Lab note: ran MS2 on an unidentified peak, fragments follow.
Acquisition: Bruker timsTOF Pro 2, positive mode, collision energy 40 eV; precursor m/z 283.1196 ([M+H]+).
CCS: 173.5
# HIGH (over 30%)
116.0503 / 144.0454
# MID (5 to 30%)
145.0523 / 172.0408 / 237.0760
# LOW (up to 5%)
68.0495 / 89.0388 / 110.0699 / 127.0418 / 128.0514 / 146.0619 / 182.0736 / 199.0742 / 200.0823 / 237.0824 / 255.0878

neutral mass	282.1117
precursor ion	C15H15N4O2+
fragments	172.0408 C10H6NO2+; 144.0454 C9H6NO+; 128.0514 C9H6N+; 127.0418 C9H5N+; 116.0503 C8H6N+
formula	C15H14N4O2
rdbe	11
groups	amide, phenol, benzene ring, pyridine, pyrazole
smiles	CCn1cc(NC(=O)c2cc(O)nc3ccccc23)cn1
name	N-(1-ethyl-1H-pyrazol-4-yl)-2-hydroxyquinoline-4-carboxamide
